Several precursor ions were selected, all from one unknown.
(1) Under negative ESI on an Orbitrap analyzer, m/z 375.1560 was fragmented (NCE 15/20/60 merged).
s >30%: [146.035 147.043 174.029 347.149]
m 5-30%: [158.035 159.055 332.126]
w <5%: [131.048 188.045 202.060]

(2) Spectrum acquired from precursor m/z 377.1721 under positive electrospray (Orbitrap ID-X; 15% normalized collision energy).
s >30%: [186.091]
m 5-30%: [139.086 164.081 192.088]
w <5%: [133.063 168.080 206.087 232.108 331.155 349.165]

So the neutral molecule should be 376.1633 from 375.1560 as [M-H]-; 376.1648 from 377.1721 as [M+H]+.
Question: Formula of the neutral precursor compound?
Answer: C20H20N6O2
Question: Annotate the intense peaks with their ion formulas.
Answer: from the [M+H]+ precursor, 192.088 C8H10N5O+; 186.091 C12H12NO+
Question: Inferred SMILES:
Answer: C(CC(=O)Nc1ccc(OC)c(-n2cnnn2)c1)Cc1c[nH]c2ccccc12
